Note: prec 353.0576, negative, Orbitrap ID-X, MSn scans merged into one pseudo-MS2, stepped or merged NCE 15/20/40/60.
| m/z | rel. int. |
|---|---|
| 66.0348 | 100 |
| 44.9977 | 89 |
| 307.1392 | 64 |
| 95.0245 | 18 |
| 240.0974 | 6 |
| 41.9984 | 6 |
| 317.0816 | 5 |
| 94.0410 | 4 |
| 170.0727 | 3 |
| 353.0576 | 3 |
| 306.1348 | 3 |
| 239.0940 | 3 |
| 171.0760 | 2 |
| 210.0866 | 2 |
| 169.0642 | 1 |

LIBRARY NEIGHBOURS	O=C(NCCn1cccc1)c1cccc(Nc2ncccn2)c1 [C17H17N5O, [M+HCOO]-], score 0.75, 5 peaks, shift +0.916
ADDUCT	[M+Cl]-
FORMULA	C15H15ClN4O2
PRECURSOR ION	C15H15Cl2N4O2-
FRAGMENTS	95.0245 C4H3N2O-; 66.0348 C4H4N-; 41.9984 CNO-
SMILES	O=C(Nc1ccc(Cl)cc1)N1CCC(Oc2ccncn2)C1
